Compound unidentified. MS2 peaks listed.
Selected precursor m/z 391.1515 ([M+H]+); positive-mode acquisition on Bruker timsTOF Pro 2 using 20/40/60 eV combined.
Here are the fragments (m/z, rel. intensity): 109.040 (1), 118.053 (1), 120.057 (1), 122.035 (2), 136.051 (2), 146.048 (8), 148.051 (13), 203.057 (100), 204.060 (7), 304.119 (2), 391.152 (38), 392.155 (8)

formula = C20H18N6O3
smiles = Cc1c(C(=O)N2CCOC(c3cccc(C#N)c3)C2)cnn1-c1ccc(=O)[nH]n1
